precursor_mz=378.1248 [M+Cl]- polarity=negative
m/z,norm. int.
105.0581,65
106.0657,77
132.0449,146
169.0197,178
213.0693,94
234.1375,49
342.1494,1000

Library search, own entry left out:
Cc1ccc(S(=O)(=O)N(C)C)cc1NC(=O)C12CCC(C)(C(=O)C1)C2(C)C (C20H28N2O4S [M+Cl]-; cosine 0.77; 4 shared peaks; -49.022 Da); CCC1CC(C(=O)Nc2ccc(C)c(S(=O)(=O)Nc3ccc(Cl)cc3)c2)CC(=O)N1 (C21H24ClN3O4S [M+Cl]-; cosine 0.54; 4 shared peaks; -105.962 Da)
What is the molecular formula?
C15H25N3O4S
Major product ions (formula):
342.1494 C15H24N3O4S-; 132.0449 C8H6NO-; 106.0657 C7H8N-; 105.0581 C7H7N-
Unsaturation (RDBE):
5
Annotation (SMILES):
COCCCN(C)C(=O)Nc1ccc(S(=O)(=O)N(C)C)c(C)c1
Which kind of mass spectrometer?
Orbitrap ID-X
Collision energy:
merged NCE 15/20/60
